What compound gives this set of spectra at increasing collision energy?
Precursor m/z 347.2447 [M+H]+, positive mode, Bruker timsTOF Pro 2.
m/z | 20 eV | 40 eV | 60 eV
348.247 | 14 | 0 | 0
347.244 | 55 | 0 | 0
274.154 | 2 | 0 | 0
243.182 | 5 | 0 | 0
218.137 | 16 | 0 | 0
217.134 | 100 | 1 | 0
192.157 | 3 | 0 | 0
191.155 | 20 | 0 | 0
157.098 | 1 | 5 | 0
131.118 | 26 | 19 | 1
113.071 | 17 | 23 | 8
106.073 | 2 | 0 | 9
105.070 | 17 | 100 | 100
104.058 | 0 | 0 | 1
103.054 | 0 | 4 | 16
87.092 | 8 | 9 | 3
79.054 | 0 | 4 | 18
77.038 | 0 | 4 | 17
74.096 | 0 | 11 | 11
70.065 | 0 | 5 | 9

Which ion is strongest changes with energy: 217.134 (C13H17N2O+) at the low end, 105.070 (C8H9+) at the high end.
Question: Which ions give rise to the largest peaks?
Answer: 217.134 C13H17N2O+, 191.155 C12H19N2+, 131.118 C6H15N2O+, 113.071 C5H9N2O+, 105.070 C8H9+, 103.054 C8H7+, 79.054 C6H7+, 77.038 C6H5+
Question: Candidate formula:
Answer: C19H30N4O2
Question: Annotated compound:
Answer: N,N-diethyl-2-({[1-(1-phenylethyl)pyrrolidin-3-yl]carbamoyl}amino)acetamide
Question: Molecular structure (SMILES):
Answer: CCN(CC)C(=O)CNC(=O)NC1CCN(C(C)c2ccccc2)C1
